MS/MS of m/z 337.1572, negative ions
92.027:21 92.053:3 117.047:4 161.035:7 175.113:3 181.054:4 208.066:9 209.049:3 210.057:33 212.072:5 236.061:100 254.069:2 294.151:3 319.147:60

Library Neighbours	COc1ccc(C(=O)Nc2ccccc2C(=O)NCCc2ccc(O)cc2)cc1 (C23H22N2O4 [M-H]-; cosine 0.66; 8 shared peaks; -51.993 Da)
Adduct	[M-H]-
Candidate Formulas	C10H23FN8O2S (-1.2 ppm), C19H27ClO3 (-1.2 ppm), C20H22N2O3 (+4.2 ppm), C10H20F2N8O3 (+5.4 ppm), C13H19FN8O2 (+8.8 ppm); 43 CHNOPSFCl formulas within 10 ppm
Formula	C20H22N2O3
Name	2-[3-(cyclohexyloxy)benzamido]benzamide
Smiles	NC(=O)c1ccccc1NC(=O)c1cccc(OC2CCCCC2)c1
Instrument	Bruker timsTOF Pro 2
Collision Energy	40 eV
Ccs	189.7
